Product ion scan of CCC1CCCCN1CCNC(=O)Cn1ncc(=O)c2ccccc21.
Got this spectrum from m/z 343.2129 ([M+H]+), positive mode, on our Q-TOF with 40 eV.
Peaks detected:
343.214   4 (C19H27N4O2+)
230.093   41 (C12H12N3O2+)
203.082   10
187.051   9 (C10H7N2O2+)
183.150   4 (C10H19N2O+)
175.088   3
159.056   100 (C9H7N2O+)
140.144   9 (C9H18N+)
132.045   62
131.061   9 (C8H7N2+)
120.045   9
114.129   9 (C7H16N+)
99.056   9 (C4H7N2O+)
72.046   4 (C3H6NO+)
Ion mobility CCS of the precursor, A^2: 183.1
